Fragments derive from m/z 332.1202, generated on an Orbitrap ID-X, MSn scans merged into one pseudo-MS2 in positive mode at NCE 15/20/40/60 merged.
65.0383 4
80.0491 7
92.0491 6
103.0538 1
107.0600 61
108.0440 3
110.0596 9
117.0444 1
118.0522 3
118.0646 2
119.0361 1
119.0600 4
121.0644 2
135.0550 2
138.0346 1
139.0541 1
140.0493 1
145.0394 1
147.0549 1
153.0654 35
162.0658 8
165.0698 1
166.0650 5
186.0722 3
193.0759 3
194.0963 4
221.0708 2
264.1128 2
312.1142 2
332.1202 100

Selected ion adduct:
[M+H]+
Best-fit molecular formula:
C17H15F2N3O2
Parent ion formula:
C17H16F2N3O2+
Annotate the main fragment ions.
186.0722 C9H10F2NO+; 162.0658 C8H8N3O+; 119.0600 C7H7N2+; 118.0522 C7H6N2+; 65.0383 C5H5+
Resolved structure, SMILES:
CC(NC(=O)c1ccc2cncn2c1)c1cccc(OC(F)F)c1
